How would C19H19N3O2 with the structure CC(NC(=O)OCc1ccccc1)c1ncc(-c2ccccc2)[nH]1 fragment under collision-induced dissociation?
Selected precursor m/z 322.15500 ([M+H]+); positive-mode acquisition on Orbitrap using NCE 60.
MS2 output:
peak_list = [(65.03829, 2), (91.05379, 100, "C7H7+"), (118.06471, 26, "C8H8N+"), (171.09139, 24, "C11H11N2+")]
